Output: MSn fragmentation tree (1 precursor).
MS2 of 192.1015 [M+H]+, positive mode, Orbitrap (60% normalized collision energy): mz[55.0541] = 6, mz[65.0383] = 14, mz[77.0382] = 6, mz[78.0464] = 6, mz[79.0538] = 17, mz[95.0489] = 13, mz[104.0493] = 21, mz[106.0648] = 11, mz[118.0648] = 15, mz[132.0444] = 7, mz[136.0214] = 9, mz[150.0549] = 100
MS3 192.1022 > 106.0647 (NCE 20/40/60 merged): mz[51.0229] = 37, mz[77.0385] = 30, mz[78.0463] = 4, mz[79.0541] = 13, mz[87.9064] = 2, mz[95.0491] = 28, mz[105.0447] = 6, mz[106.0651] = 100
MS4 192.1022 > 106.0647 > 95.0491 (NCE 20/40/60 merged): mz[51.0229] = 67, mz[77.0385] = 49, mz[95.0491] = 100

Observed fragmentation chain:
C11H14NO2+ -(C4H6O2)-> C7H8N+
{"formula": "C11H13NO2", "smiles": "O=C(O)c1cccc(N2CCCC2)c1"}
